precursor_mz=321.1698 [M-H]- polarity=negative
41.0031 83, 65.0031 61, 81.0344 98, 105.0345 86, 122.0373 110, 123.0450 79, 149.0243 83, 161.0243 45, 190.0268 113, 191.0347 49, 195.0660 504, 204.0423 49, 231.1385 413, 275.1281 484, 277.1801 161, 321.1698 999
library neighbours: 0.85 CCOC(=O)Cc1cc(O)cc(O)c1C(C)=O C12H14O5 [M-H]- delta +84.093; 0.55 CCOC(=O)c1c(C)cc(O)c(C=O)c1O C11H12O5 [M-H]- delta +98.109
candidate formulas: C12H19FN10 (-2.3 ppm), C18H26O5 (-2.9 ppm), C16H25F3O3 (+4.6 ppm), C22H26S (+4.8 ppm); 10 CHNOPSFCl formulas within 5 ppm
formula: C18H26O5
fragments: 275.1281 C16H19O4-; 231.1385 C15H19O2-; 195.0660 C10H11O4-
neutral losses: C2H6O (ethanol) to 275.1281
smiles: CCCCCCCC(=O)c1c(O)cc(O)cc1CC(=O)OCC
name: Cytosporone b
instrument: Orbitrap ID-X, MSn scans merged into one pseudo-MS2
collision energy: merged NCE 20/30/40/60
